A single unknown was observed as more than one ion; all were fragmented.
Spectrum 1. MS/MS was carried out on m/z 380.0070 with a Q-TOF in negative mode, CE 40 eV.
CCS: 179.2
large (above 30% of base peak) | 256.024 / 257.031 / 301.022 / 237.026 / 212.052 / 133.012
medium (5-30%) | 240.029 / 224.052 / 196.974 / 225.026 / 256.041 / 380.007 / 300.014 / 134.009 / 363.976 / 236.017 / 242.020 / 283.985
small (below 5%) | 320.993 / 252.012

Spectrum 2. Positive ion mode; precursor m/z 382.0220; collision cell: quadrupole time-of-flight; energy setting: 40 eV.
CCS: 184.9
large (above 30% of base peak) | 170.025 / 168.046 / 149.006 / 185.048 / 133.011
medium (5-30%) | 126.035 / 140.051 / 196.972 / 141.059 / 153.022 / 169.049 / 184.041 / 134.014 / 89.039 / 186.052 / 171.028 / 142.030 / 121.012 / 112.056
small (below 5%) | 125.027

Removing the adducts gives 381.0143 from 380.0070 as [M-H]-, 381.0147 from 382.0220 as [M+H]+.
State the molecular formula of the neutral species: C16H12FNO5S2
Fragmentation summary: from the [M+H]+ precursor, 170.025 C7H5FNO3+; 168.046 C8H7FNO2+; 140.051 C7H7FNO+; 133.011 C8H5S+; 126.035 C6H5FNO+
Suggested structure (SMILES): COc1cc(C(=O)O)c(F)cc1NS(=O)(=O)c1csc2ccccc12
What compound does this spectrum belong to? 4-(1-benzothiophene-3-sulfonamido)-2-fluoro-5-methoxybenzoic acid
